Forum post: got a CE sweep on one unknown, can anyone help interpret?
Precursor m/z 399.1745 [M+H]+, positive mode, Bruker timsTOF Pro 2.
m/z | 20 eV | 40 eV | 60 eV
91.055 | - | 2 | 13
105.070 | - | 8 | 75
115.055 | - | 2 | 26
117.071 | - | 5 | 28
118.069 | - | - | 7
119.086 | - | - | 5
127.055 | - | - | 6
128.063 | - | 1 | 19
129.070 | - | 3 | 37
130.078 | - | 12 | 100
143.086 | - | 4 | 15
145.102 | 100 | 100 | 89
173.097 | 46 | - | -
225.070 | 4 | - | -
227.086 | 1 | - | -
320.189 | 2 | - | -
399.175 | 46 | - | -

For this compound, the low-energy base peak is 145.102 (C11H13+) and the high-energy base peak is 130.078 (C10H10+).
FORMULA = C22H26N2O3S
SMILES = Cc1cc(C)cc(C2(C(=O)N3CCN(S(C)(=O)=O)c4ccccc4C3)CC2)c1
NAME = 4-[1-(3,5-dimethylphenyl)cyclopropanecarbonyl]-1-methanesulfonyl-2,3,4,5-tetrahydro-1H-1,4-benzodiazepine
